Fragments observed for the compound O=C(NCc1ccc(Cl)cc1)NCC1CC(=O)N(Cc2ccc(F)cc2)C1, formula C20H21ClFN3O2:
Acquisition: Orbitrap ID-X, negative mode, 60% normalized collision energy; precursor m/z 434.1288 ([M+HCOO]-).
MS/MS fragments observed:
|m/z|RA|assignment|
|---|---|---|
|41.9980|75|CNO-|
|44.9977|999||
|82.0292|56|C4H4NO-|
